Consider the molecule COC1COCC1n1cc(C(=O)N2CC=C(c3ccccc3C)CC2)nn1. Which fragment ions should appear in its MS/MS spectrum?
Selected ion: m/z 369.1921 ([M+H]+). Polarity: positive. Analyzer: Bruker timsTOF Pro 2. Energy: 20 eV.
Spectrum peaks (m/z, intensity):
(129.070 6) "C10H9+";(142.078 8) "C11H10+";(157.102 100) "C12H13+";(170.082 9);(172.112 18) "C12H14N+";(196.072 22) "C8H10N3O3+";(213.099 5) "C8H13N4O3+";(225.099 85) "C9H13N4O3+";(341.187 3);(369.193 8) "C20H25N4O3+"
CCS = 196.4
